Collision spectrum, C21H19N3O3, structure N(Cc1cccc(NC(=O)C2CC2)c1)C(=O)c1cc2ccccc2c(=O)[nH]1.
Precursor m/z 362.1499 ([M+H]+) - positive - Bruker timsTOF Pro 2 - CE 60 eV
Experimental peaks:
{peak(89.0392, 42) C7H5+; peak(91.0550, 42) C7H7+; peak(106.0660, 100) C7H8N+; peak(130.0663, 37) C9H8N+; peak(131.0737, 55) C9H9N+; peak(132.0453, 68) C8H6NO+; peak(144.0451, 58) C9H6NO+; peak(146.0611, 67) C9H8NO+}
